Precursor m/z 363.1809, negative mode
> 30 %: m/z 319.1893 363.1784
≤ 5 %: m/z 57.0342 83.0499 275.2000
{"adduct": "[M-H]-", "formula": "C20H28O6", "fragments": "57.0342 C3H5O-", "rdbe": "7", "smiles": "C=C1CCC2C(C)(CO)C(O)CCC2(C)C1C=CC(=CC(=O)O)C(=O)O", "name": "Andrographic acid", "reported_from": "Andrographis paniculata", "instrument": "Orbitrap ID-X", "collision_energy": "merged NCE 20/30/60"}
